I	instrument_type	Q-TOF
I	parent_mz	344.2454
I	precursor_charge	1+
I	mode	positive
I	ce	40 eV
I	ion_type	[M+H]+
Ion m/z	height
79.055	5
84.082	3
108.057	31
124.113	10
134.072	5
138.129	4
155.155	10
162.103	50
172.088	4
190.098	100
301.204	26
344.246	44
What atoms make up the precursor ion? C19H30N5O+. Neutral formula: C19H29N5O. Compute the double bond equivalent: 8. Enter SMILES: CN1CCCC1C1CCCN1C(=O)C1CCN(c2cnccn2)CC1.
